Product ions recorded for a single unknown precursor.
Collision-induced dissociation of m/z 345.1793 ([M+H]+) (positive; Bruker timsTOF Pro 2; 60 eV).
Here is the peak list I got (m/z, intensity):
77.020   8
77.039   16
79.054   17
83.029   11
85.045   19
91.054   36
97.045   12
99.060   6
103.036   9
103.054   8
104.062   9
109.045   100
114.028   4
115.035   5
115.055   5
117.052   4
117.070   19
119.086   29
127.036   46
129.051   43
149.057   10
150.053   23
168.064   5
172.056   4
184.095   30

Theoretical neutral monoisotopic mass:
344.1712
Product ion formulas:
184.095 C7H13F3NO+; 150.053 C6H7F3N+; 129.051 C7H7F2+; 119.086 C9H11+; 91.054 C7H7+
Calculated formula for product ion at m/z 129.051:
C7H7F2+
Are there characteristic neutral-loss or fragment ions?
91.054 = benzyl/tropylium; 77.039 = phenyl
Based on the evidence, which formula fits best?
C17H23F3N2O2
Calc. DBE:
6
Substructures:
alcohol; urea; benzene ring; piperidine; trifluoromethyl
Structure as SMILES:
Cc1cccc(CCNC(=O)N2CCC(C(O)C(F)(F)F)CC2)c1
